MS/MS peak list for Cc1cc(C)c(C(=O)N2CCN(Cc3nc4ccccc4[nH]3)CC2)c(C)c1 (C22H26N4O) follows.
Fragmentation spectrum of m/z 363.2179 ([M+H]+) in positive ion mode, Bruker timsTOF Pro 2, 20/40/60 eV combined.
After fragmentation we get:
abundant, 30-100% | 147.081 [C10H11O+], 119.087 [C9H11+]
less abundant, 5-30% | 363.218 [C22H27N4O+], 91.055
low abundance, 0-5% | 117.071 [C9H9+], 245.165 [C15H21N2O+]
